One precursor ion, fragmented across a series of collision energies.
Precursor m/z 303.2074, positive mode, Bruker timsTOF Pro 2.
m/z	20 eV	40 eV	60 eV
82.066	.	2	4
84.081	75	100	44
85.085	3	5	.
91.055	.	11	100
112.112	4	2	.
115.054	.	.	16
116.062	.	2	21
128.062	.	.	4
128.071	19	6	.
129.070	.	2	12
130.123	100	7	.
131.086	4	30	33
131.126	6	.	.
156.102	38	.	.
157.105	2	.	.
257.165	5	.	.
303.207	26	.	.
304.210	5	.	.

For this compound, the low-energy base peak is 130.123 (C7H16NO+) and the high-energy base peak is 91.055 (C7H7+).
{"adduct": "[M+H]+", "fragments": "156.102 C8H14NO2+; 131.086 C10H11+; 130.123 C7H16NO+; 129.070 C10H9+; 128.071 C6H10NO2+; 116.062 C9H8+; 115.054 C9H7+; 91.055 C7H7+", "formula": "C18H26N2O2", "smiles": "CCOC1CCN(C(=O)NC2CCc3ccccc3C2)CC1"}
